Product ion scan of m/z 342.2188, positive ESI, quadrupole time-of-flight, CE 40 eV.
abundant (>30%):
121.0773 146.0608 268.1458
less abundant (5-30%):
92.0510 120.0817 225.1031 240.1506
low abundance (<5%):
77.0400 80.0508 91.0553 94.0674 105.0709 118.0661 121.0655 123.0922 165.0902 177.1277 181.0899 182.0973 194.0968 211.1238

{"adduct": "[M+H]+", "formula": "C20H27N3O2", "groups": "urea; benzene ring; pyridine", "smiles": "CN(Cc1ccncc1)C(=O)NCc1cccc(COC(C)(C)C)c1", "name": "1-({3-[(tert-butoxy)methyl]phenyl}methyl)-3-methyl-3-[(pyridin-4-yl)methyl]urea"}
